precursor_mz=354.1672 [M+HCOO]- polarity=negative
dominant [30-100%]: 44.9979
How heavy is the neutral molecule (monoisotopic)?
309.1689
Formula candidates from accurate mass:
C15H23N3O4 (+0.5 ppm), C15H29ClFNS (-1.1 ppm), C10H24ClN7O2 (+3.2 ppm); 11 CHNOPSFCl formulas within 5 ppm
Formula:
C15H23N3O4
Precursor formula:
C16H24N3O6-
Annotation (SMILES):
COCCNC(=O)NCC1CCN(C(=O)c2ccoc2)CC1
MS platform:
Orbitrap ID-X
Which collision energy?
NCE 60
